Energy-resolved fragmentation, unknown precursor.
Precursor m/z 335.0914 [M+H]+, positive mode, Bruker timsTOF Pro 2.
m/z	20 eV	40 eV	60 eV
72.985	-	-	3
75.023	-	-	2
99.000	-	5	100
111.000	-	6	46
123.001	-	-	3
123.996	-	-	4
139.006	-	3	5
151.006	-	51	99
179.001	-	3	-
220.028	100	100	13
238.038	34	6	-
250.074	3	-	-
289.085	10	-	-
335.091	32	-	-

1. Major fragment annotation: 220.028 C10H7ClN3O+, 111.000 C6H4Cl+
2. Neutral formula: C15H15ClN4O3
3. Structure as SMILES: Cc1nc(C(=O)N(CC(=O)O)C2CC2)nn1-c1ccc(Cl)cc1
